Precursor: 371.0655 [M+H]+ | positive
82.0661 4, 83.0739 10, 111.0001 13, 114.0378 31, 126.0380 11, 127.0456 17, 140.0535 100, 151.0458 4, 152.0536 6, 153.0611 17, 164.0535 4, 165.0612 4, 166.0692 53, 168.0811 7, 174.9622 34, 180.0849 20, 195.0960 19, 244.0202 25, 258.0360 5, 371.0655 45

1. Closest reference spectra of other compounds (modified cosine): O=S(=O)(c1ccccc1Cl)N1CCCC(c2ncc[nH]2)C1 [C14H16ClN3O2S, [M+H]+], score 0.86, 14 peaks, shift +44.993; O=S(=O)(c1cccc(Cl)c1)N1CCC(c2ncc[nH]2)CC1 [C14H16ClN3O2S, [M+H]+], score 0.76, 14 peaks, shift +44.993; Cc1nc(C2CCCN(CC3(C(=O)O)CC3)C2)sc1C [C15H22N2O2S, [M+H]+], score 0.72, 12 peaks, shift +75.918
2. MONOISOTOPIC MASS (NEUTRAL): 370.0576
3. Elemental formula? C16H19ClN2O2S2
4. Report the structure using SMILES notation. Cc1nc(C2CCCN(S(=O)(=O)c3ccccc3Cl)C2)sc1C
5. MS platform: Bruker timsTOF Pro 2
6. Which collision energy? 40 eV
7. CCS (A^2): 175.7
